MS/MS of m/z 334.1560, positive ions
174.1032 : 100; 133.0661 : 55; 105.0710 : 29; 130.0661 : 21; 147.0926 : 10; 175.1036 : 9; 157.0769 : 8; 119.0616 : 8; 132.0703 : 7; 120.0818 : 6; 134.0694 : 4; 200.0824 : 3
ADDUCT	[M+H]+
FORMULA	C20H19N3O2
SMILES	Cc1cnn(-c2ccccc2)c1NC(=O)C1CCOc2ccccc21
NAME	N-(4-methyl-1-phenyl-1H-pyrazol-5-yl)-3,4-dihydro-2H-1-benzopyran-4-carboxamide
INSTRUMENT	Bruker timsTOF Pro 2
COLLISION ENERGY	40 eV
CCS	174.8
